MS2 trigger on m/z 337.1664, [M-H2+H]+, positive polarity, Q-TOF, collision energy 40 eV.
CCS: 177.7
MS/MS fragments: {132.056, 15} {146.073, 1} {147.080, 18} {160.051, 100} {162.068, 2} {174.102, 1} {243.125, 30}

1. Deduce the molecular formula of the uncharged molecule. C19H22N4O2
2. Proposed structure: CC(=O)N1CCCC1C1(NC(=O)c2cc(-c3ccccc3)[nH]n2)CC1
